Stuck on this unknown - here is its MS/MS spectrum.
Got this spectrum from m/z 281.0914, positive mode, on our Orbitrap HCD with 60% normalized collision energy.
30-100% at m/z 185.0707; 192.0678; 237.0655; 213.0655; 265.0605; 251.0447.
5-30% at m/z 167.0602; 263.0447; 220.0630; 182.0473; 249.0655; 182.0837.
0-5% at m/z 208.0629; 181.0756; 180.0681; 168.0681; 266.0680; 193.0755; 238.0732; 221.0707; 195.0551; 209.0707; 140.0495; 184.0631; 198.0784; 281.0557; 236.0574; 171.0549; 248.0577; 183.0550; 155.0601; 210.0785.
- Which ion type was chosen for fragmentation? [M+H]+
- Calculate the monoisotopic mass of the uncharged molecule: 280.0848
- Precursor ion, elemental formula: C16H13N2O3+
- Which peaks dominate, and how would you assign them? 265.0605 C15H9N2O3+; 237.0655 C14H9N2O2+; 192.0678 C13H8N2+
- Propose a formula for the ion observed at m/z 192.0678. C13H8N2+
- Which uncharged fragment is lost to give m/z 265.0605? CH4
- Identify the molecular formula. C16H12N2O3
- Degrees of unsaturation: 12
- Chemical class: Indolonaphthyridine alkaloids
- npclassifier: Alkaloids; Tryptophan alkaloids; Carboline alkaloids
- Which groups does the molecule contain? methoxy; benzene ring; pyridine; indole
- Assigned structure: O(C)c1c(OC)c(=O)n2c3ccccc3c3ccnc1c32
- Record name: 4,5-DIMETHOXYCANTHIN-6-ONE
